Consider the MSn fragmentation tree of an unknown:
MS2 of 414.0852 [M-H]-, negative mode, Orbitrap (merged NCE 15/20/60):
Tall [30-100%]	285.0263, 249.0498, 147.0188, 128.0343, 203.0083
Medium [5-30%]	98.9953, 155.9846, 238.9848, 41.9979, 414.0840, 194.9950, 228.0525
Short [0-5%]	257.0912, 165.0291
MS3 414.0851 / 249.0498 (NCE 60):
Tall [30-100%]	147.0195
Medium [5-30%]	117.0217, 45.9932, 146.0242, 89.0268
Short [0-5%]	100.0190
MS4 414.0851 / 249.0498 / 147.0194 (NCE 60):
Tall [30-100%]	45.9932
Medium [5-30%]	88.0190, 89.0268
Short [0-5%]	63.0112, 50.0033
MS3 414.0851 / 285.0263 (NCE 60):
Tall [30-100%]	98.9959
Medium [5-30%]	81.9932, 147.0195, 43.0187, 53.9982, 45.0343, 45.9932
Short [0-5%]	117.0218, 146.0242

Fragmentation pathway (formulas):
C20H17ClN3O5-, minus C9H8ClN gives C11H9N2O5-, minus C4H6O3 gives C7H3N2O2-
C20H17ClN3O5-, minus C9H7N gives C11H10ClN2O5-
{"formula": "C20H18ClN3O5", "class": "Benzene and substituted derivatives / Benzoic acids and derivatives", "smiles": "c1[nH]c2ccccc2c1CC(NC(=O)c1ccc([N+](=O)[O-])cc1Cl)C(=O)OCC"}
